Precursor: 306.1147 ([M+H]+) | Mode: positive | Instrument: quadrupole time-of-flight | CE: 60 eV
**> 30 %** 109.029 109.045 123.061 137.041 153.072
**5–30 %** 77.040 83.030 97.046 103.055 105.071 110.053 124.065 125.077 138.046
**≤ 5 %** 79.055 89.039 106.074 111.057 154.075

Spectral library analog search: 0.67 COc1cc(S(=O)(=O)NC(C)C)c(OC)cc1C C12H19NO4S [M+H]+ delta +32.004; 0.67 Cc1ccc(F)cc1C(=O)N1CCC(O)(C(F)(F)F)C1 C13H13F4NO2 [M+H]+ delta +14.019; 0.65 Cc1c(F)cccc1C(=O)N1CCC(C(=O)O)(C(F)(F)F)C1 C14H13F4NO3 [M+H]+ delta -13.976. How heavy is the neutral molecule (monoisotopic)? 305.1063. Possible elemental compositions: C13H17F2NO5 (-0.2 ppm), C16H16FNO4 (+3.6 ppm), C12H21ClN3O2P (+4.7 ppm); 39 CHNOPSFCl formulas within 10 ppm. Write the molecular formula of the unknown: C16H16FNO4. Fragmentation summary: 137.041 C8H6FO+, 123.061 C8H8F+, 109.045 C7H6F+. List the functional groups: ester, amide, methoxy, benzene ring, furan, aryl fluoride. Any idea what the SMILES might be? COC(=O)C(NC(=O)c1ccc(C)o1)c1ccc(F)c(C)c1. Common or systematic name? methyl 2-(4-fluoro-3-methylphenyl)-2-[(5-methylfuran-2-yl)formamido]acetate.
